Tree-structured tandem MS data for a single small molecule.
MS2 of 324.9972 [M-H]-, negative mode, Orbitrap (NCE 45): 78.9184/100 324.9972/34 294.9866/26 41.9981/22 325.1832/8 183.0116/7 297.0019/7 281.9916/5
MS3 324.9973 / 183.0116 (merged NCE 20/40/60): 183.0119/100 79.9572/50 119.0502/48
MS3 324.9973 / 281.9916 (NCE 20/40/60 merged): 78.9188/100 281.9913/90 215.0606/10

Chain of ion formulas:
C16H10BrN2O-, minus CHNO gives C15H9BrN-
formula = C16H11BrN2O
smiles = O=C1Cc2c([nH]c3ccc(Br)cc23)-c2ccccc2N1
name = kenpaullone
